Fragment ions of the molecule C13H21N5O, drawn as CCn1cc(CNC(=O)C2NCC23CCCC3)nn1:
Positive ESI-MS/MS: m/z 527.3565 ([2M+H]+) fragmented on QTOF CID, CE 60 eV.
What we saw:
strong (>30%): 82.067 109.064 110.072 127.098 138.092
medium (5-30%): 99.089 100.076 110.098 131.062 137.083 137.109 155.119 181.133
Collision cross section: 226.9
